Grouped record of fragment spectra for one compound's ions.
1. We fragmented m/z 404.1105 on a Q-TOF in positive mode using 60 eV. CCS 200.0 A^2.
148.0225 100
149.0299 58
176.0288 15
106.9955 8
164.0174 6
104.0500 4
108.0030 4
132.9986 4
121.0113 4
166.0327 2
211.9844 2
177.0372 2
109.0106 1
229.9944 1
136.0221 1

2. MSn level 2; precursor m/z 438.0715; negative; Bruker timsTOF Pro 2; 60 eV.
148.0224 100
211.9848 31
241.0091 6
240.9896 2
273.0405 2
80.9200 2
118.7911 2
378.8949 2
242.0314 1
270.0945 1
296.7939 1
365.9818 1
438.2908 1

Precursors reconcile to 403.1032 from 404.1105 as [M+H]+, 403.1021 from 438.0715 as [M+Cl]-.
- Formula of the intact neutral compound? C19H21N3O3S2
- Top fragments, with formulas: from the [M+H]+ precursor, 149.0299 C8H7NS+; 148.0225 C8H6NS+; 132.9986 C7H3NS+; 104.0500 C7H6N+
- Compound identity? N-(2,5-dimethylphenyl)-2-(N-methyl-2-methyl-1,3-benzothiazole-6-sulfonamido)acetamide
- Structure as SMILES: Cc1ccc(C)cc1NC(=O)CN(C)S(=O)(=O)c1ccc2nc(C)sc2c1
